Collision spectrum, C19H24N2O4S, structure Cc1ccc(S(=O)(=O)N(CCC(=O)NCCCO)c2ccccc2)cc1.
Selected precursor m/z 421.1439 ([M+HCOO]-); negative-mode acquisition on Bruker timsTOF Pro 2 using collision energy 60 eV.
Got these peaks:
* 92.0483  6
* 92.0507  31 <C6H6N->
* 107.0506  5
* 107.0526  5
* 182.0965  17
* 246.0600  100 <C13H12NO2S->
* 247.0793  4
